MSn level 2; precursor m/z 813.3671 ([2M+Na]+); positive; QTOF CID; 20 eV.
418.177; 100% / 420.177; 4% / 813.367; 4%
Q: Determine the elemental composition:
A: C19H29N3O4S
